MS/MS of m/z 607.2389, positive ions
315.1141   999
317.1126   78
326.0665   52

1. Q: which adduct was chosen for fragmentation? [2M+Na]+
2. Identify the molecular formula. C15H20N2O2S
3. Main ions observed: 315.1141 C15H20N2NaO2S+
4. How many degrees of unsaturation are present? 7
5. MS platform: Bruker timsTOF Pro 2
6. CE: 20 eV
7. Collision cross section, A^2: 245.4
